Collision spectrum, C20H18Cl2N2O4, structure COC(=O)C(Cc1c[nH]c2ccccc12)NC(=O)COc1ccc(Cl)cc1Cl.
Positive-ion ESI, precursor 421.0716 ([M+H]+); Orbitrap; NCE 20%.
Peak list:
**s > 30 %** 361.050 [C18H15Cl2N2O2+] 202.086 [C12H12NO2+]
**m 5–30 %** 389.045 [C19H15Cl2N2O3+] 130.065 [C9H8N+]
**w ≤ 5 %** 200.094 [C12H12N2O+] 170.060 [C11H8NO+] 160.076 [C10H10NO+]
